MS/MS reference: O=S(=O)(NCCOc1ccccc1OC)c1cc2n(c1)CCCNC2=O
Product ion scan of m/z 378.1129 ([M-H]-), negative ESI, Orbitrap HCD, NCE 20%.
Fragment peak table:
254.0595=13.2%(C10H12N3O3S-)  123.0443=100.0%  108.0210=9.8%
